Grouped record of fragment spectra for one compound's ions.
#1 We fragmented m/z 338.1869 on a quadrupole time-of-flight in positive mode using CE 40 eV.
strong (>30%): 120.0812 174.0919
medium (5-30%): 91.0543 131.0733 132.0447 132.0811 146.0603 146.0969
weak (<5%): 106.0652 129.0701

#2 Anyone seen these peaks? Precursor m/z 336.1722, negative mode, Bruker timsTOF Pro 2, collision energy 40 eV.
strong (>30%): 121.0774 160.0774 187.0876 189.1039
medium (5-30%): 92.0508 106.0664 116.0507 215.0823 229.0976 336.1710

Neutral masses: 337.1796 from 338.1869 as [M+H]+; 337.1795 from 336.1722 as [M-H]-.
FORMULA: C20H23N3O2
FRAGMENTS: from the [M+H]+ precursor, 174.0919 C11H12NO+, 146.0969 C10H12N+, 146.0603 C9H8NO+, 120.0812 C8H10N+, 91.0543 C7H7+
SMILES: Cc1ccccc1NCC(=O)NCc1cccc(NC(=O)C2CC2)c1
